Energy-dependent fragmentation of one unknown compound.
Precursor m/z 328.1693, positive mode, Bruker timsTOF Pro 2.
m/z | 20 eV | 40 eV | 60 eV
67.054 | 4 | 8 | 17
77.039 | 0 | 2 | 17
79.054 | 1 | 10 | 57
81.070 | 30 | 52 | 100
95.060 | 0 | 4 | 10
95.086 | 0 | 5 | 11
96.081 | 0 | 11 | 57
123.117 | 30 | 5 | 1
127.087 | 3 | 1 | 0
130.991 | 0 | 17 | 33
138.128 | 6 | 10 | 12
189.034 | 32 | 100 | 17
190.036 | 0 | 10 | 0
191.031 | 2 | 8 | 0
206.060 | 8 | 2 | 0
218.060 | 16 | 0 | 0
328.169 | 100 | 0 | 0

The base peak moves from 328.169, C15H26N3O3S+, at the lowest energy to 81.070, C6H9+, at the highest.
Adduct	[M+H]+
Formula	C15H25N3O3S
Smiles	COCCn1cc(S(=O)(=O)N2CCCC3CCCCC32)cn1
Name	(4aR,8aR)-1-{[1-(2-methoxyethyl)-1H-pyrazol-4-yl]sulfonyl}-decahydroquinoline
